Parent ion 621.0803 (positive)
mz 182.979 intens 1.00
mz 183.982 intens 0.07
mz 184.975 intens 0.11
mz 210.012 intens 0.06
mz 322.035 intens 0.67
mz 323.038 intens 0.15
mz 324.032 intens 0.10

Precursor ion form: [2M+Na]+
Neutral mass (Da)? 299.0450
Which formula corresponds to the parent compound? C13H14FNO2S2
Instrument: Bruker timsTOF Pro 2
CE: 40 eV
CCS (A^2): 226.3
